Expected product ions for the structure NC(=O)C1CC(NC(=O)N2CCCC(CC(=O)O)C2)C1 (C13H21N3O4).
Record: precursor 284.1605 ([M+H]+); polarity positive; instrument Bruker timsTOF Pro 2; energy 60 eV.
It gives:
ion 67.053: 5 <C5H7+>; ion 68.050: 5 <C4H6N+>; ion 77.038: 5 <C6H5+>; ion 79.054: 36 <C6H7+>; ion 80.050: 42 <C5H6N+>; ion 81.033: 21 <C5H5O+>; ion 81.071: 12 <C6H9+>; ion 82.066: 39 <C5H8N+>; ion 83.049: 14 <C5H7O+>; ion 84.044: 14 <C4H6NO+>; ion 84.081: 22 <C5H10N+>; ion 91.052: 7 <C7H7+>; ion 93.057: 6 <C6H7N+>; ion 96.081: 7 <C6H10N+>; ion 98.059: 5 <C5H8NO+>; ion 98.096: 6 <C6H12N+>; ion 106.065: 10 <C7H8N+>; ion 108.081: 41 <C7H10N+>; ion 109.064: 7 <C7H9O+>; ion 126.091: 100 <C7H12NO+>
